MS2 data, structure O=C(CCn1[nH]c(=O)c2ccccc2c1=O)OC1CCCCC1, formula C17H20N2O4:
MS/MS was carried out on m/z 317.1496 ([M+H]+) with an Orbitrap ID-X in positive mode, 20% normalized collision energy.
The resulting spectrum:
163.0499=0.02 "C8H7N2O2+"
175.0498=0.06 "C9H7N2O2+"
217.0603=0.86 "C11H9N2O3+"
235.0709=1.00 "C11H11N2O4+"
317.1477=0.04 "C17H21N2O4+"
